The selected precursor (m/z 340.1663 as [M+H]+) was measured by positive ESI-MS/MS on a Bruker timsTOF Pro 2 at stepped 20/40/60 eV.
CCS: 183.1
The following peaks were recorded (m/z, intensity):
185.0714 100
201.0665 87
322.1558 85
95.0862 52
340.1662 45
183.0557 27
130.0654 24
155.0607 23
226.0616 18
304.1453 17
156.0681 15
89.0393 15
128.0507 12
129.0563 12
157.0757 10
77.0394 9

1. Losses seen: H2O (water) to 322.1558
2. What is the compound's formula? C19H21N3O3
3. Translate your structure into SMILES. O=C(CC1=CCCCC1)NCc1cccc(-n2ccc(C(=O)O)n2)c1
